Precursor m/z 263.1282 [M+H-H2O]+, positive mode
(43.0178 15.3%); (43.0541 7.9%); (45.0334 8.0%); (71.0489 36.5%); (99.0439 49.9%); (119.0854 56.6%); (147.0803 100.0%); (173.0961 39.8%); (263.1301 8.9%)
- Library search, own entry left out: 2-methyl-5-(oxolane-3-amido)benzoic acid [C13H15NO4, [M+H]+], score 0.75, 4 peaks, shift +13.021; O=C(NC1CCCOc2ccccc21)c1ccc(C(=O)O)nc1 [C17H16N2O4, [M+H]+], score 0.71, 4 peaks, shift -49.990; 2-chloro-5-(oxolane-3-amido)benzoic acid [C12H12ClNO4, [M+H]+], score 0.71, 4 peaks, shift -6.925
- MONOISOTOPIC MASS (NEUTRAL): 280.1311
- Chemical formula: C15H20O5
- Exercise: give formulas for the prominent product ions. 147.0803 C10H11O+, 119.0854 C9H11+, 99.0439 C5H7O2+
- Rings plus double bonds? 6
- Compound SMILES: C=C(CO)C12OC1C1(C)C(=CC2=O)C(O)C(O)CC1C
- Instrument: Orbitrap ID-X
- Which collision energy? stepped or merged NCE 20/30/60
